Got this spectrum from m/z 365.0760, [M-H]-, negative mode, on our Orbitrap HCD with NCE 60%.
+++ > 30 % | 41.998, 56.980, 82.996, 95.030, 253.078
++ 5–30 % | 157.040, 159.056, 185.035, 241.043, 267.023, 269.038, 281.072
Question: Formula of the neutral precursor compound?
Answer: C20H15FN2O2S
Question: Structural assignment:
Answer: O=C(Nc1ccc2c(c1)N(C(=O)c1cccs1)CC2)c1ccc(F)cc1
